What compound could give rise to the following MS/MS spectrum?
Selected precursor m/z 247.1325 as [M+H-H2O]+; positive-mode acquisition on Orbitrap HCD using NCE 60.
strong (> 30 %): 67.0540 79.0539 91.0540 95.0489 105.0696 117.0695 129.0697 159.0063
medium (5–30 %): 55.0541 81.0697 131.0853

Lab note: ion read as [M+H-H2O]+, so M = 247.1325 + 17.0033 = 264.1358 Da.
7 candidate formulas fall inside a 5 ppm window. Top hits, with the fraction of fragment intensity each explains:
C13H22F2OS -0.6 ppm, 64%
C15H20O4 -1.4 ppm, 94%
C9H21N4O3P +2.5 ppm, 93%
C8H20N6O2S -4.0 ppm, 71%
C8H17FN6O3 +4.4 ppm, 94%
Tie-break: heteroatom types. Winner C15H20O4 (-1.4 ppm, RDBE 6); runner-up C8H17FN6O3 needs more element kinds.
Going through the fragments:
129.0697 C10H9+, loss of C5H10O3
117.0695 C9H9+, loss of C6H10O3
105.0696 C8H9+, loss of C7H10O3
95.0489 C6H7O+, loss of C9H12O2
91.0540 C7H7+, loss of C8H12O3
79.0539 C6H7+, loss of C9H12O3
67.0540 C5H7+, loss of C10H12O3
We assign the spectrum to (4R)-3-methylidene-4-[(E)-3-methyl-4-(4-methyl-5-oxooxolan-2-yl)but-2-enyl]oxolan-2-one, formula C15H20O4, SMILES C=C1C(=O)OCC1CC=C(C)CC1CC(C)C(=O)O1.
Which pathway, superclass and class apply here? Terpenoids; Sesquiterpenoids
Occurs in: Anthemis pseudocotula, Anthemis indurata, Anthemis cotula, Anthemis auriculata and 1 more
